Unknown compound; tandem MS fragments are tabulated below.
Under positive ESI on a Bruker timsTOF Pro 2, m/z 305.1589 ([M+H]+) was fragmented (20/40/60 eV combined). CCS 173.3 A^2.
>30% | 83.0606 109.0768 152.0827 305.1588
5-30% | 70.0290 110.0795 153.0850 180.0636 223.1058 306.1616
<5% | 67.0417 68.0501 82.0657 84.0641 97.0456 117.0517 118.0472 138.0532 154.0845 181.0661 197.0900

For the [M+H]+ case the neutral comes to 305.1589 - 1.0073 = 304.1516 Da.
Elemental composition C13H19F3N4O (+1.7 ppm, RDBE 5), picked from 23 formulas within 10 ppm.
Key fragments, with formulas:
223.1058 C9H14F3N2O+, loss of C4H6N2
180.0636 C7H9F3NO+, loss of C6H11N3
154.0845 C6H11F3N+, loss of C7H9N3O
152.0827 C7H10N3O+, loss of C6H10F3N
83.0606 C4H7N2+, loss of C9H13F3N2O
82.0657 C5H8N+, loss of C8H12F3N3O
70.0290 C3H4NO+, loss of C10H16F3N3
Matched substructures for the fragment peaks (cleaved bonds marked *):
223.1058 *C(C)NC(=O)N1CCC(C(F)(F)F)CC1
180.0636 *C(=O)N1CCC(C(F)(F)F)CC1
154.0845 *N1CCC(C(F)(F)F)CC1
152.0827 *C(=O)NC(C)c1cnn(C)c1
Record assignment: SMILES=CC(NC(=O)N1CCC(C(F)(F)F)CC1)c1cnn(C)c1; formula=C13H19F3N4O
